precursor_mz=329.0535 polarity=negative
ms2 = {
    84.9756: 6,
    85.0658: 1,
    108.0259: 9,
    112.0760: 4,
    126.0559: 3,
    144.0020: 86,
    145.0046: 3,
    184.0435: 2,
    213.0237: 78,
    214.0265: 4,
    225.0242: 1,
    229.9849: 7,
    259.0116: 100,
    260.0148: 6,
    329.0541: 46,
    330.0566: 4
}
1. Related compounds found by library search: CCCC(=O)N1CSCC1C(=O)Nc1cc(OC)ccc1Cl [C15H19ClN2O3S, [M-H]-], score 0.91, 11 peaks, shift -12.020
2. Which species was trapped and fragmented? [M-H]-
3. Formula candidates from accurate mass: C12H10ClF3N6 (+0.1 ppm), C14H16ClFN2O2S (+0.8 ppm), C14H18O5S2 (+3.7 ppm), C14H19ClN2OS2 (-5.9 ppm); 97 CHNOPSFCl formulas within 10 ppm
4. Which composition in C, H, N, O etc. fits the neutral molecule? C14H16ClFN2O2S
5. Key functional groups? amide, thioether, benzene ring, aryl fluoride, aryl chloride
6. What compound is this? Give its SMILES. CCCC(=O)N1CSCC1C(=O)Nc1cc(F)ccc1Cl
7. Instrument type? Bruker timsTOF Pro 2
8. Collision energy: 20/40/60 eV combined
9. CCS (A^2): 171.4
